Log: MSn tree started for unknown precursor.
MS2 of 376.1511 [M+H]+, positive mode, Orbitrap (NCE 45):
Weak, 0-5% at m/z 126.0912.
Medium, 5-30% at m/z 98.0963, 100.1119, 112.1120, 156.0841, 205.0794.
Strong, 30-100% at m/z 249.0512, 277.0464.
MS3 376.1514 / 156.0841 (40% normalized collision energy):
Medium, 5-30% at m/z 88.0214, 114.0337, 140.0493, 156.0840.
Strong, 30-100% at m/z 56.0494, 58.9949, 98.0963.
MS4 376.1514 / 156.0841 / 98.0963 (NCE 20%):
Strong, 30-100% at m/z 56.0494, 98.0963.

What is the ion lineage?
C19H26N3OS2+, minus C11H12N2OS gives C8H14NS+, minus C2H2S gives C6H12N+
Formula	C19H25N3OS2
Smiles	CC1CCN(C(=O)CSc2ncnc3sc4c(c23)CCC(C)C4)CC1
